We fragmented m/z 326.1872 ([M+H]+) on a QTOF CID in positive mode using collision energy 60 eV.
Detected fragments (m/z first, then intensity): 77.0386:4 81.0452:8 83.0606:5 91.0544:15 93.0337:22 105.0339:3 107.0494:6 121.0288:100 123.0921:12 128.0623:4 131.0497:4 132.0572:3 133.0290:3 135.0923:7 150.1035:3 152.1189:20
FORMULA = C19H23N3O2
SMILES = O=C(c1ccccc1OC1CCC1)N1CCCC(c2ccn[nH]2)C1
